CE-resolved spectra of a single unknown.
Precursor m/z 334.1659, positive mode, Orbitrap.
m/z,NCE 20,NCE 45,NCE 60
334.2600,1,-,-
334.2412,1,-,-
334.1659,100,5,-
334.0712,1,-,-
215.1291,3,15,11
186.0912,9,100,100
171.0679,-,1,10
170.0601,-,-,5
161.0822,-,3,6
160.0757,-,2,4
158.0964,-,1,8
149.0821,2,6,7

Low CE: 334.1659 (C19H20N5O+) most intense. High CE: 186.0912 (C12H12NO+) most intense.
Adduct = [M+H]+
Fragments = 215.1291 C12H15N4+; 186.0912 C12H12NO+; 171.0679 C11H9NO+
Formula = C19H19N5O
Smiles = Cn1c(N2CCCC(c3nc4ccccc4o3)C2)nc2cccnc21
